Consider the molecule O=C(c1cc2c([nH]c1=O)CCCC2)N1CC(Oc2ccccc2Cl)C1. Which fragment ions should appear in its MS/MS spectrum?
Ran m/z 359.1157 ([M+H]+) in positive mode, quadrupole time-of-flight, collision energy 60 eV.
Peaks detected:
(77.0391, 10)
(79.0546, 6)
(91.0548, 10)
(93.0704, 25)
(103.0548, 14)
(106.0296, 11)
(120.0453, 5)
(120.0815, 22)
(130.0657, 8)
(148.0385, 4)
(148.0763, 16)
(176.0712, 100)
Ion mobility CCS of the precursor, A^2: 187.0
